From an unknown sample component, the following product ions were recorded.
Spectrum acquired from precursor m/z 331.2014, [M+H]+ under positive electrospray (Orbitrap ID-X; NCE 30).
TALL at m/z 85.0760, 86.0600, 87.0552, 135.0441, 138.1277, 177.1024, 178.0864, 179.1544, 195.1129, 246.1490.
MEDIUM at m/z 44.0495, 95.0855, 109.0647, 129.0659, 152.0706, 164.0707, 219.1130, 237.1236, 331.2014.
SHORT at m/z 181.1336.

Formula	C19H26N2O3
Smiles	CC(=O)N1CCN(C(=O)c2occ3c2CCC3)CC12CCCCC2
